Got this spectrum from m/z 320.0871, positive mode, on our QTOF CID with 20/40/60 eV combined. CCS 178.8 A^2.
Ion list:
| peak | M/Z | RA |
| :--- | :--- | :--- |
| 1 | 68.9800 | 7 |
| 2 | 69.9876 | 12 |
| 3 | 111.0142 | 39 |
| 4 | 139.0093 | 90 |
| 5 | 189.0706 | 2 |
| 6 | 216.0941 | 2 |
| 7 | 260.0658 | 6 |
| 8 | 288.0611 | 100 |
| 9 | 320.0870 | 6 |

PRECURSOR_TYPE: [M+H]+. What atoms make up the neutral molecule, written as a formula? C15H14FN3O2S. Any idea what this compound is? 3-(4-fluoro-3-methylphenyl)-5-[2-(methoxymethyl)-4-methyl-1,3-thiazol-5-yl]-1,2,4-oxadiazole. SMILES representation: COCc1nc(C)c(-c2nc(-c3ccc(F)c(C)c3)no2)s1.
